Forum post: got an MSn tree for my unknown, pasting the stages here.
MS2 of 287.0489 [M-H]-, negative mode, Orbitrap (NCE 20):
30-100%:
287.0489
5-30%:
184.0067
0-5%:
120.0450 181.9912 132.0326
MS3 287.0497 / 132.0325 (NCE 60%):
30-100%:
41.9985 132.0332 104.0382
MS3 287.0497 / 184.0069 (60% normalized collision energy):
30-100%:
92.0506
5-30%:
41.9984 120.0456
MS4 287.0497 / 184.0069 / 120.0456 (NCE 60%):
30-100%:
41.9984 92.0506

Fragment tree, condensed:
C14H11N2O3S-, minus C7H7O2S gives C7H4N2O-
C14H11N2O3S-, minus C7H5N gives C7H6NO3S-, minus O2S gives C7H6NO-
formula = C14H12N2O3S
smiles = O=C1Nc2ccccc2S(=O)(=O)N1Cc1ccccc1
